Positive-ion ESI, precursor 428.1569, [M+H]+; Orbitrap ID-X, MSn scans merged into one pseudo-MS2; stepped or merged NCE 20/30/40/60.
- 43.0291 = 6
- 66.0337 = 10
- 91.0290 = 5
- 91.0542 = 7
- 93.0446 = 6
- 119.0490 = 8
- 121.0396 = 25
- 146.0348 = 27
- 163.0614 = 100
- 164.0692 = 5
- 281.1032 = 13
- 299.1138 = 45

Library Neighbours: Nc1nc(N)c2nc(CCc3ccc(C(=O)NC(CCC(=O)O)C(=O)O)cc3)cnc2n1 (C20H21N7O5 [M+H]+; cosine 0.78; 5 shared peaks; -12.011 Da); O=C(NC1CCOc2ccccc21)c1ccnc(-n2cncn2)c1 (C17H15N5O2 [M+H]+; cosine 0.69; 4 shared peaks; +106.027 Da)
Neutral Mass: 427.1492
Formula: C20H21N5O6
Fragments: 163.0614 C7H7N4O+; 146.0348 C7H4N3O+; 121.0396 C6H5N2O+
Diagnostic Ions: 91.0542 = benzyl/tropylium
Groups: carboxylic acid, amide, guanidine, benzene ring
Name: Pemetrexed (disodium hemipenta
Smiles: O=C1N=C(N)NC2=NC=C(CCc3ccc(C(=O)NC(CCC(=O)O)C(=O)O)cc3)C12
